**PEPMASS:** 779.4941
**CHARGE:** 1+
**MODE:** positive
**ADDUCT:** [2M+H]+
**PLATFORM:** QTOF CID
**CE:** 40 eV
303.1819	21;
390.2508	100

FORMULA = C20H31N5O3
FRAGMENTS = 390.2508 C20H32N5O3+; 303.1819 C16H23N4O2+
SMILES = CN1C(=O)CC(C(=O)N2CCC(C)(N3CCOCC3)CC2)C1c1nccn1C
